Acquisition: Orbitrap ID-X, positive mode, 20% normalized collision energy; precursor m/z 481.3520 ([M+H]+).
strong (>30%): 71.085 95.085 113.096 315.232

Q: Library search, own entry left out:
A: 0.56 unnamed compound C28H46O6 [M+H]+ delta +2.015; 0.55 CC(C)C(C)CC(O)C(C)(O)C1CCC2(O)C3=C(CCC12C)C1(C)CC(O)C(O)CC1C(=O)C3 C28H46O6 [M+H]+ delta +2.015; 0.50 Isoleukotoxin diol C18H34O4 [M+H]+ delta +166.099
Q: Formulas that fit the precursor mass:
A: C28H48O6 (-0.8 ppm), C25H40N10 (+2.0 ppm), C29H49FO2S (+2.1 ppm), C24H50ClFN4S (+3.8 ppm); 27 CHNOPSFCl formulas within 5 ppm
Q: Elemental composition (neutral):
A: C28H48O6
Q: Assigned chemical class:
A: Steroid lactones
Q: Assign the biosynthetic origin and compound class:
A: Terpenoids; Steroids; Ergostane steroids
Q: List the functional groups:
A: lactone, alcohol
Q: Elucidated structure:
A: CC(C)C(C)C(O)C(O)C(C)C1CCC2C3COC(=O)C4CC(O)C(O)CC4(C)C3CCC12C
